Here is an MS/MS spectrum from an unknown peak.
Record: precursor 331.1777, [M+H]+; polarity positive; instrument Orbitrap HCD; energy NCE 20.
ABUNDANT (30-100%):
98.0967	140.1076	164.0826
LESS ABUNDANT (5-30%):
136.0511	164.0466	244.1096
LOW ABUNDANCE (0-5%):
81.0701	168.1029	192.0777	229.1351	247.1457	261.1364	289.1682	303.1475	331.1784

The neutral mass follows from [M+H]+ as 331.1777 - 1.0073 = 330.1704 Da.
Considering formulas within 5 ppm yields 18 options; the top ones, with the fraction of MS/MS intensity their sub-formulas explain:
C14H23FN4O4 +0.3 ppm, 90%
C10H22N10OS +1.7 ppm, 100%
C17H22N4O3 +3.7 ppm, 100%
Result: C17H22N4O3 (+3.7 ppm, RDBE 9). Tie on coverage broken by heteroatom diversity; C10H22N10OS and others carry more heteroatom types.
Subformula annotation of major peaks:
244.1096 C13H14N3O2+, loss of C4H9NO
164.0826 C8H10N3O+, loss of C9H13NO2
140.1076 C8H14NO+, loss of C9H9N3O2
136.0511 C6H6N3O+, loss of C11H17NO2
98.0967 C6H12N+, loss of C11H11N3O3
Hence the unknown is CCOc1ncccc1-c1noc(C(NC(C)=O)C2CCCC2)n1, corresponding to C17H22N4O3.
